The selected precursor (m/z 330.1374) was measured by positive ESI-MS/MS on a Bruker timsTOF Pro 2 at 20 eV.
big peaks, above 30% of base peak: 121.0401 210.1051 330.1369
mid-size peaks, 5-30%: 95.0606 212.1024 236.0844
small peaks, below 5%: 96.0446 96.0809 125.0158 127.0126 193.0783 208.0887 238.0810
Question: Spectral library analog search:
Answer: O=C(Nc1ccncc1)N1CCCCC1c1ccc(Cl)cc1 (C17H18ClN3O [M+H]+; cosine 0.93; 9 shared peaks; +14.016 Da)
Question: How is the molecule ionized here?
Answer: [M+H]+
Question: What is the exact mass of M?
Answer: 329.1295
Question: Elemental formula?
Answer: C18H20ClN3O
Question: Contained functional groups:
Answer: urea; benzene ring; pyridine; aryl chloride
Question: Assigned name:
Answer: 2-(4-chlorophenyl)-N-(pyridin-4-yl)azepane-1-carboxamide
Question: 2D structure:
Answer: O=C(Nc1ccncc1)N1CCCCCC1c1ccc(Cl)cc1
